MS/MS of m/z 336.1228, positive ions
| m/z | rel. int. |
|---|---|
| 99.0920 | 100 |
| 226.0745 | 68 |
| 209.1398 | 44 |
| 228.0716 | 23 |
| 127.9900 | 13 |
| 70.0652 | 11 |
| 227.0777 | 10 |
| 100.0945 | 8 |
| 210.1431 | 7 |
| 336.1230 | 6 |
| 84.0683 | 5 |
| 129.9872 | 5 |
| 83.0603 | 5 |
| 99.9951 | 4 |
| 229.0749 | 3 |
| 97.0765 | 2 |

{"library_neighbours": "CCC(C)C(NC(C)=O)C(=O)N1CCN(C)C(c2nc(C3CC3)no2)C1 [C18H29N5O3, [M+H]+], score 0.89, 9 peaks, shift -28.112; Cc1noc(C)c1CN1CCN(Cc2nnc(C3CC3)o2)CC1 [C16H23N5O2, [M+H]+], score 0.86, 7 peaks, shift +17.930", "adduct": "[M+H]+", "formula": "C15H18ClN5O2", "smiles": "O=C(c1cc(Cl)c[nH]1)N1CCN(Cc2noc(C3CC3)n2)CC1", "name": "1-(4-chloro-1H-pyrrole-2-carbonyl)-4-[(5-cyclopropyl-1,2,4-oxadiazol-3-yl)methyl]piperazine", "instrument": "Bruker timsTOF Pro 2", "collision_energy": "20/40/60 eV combined", "ccs": "186.7"}
